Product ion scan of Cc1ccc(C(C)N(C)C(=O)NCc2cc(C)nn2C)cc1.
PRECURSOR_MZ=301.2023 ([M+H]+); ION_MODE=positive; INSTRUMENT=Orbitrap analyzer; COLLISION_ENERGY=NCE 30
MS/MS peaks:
below 5%: m/z 183.124,301.203
5-30%: m/z 97.076,109.076
above 30% of base peak: m/z 119.085,152.082
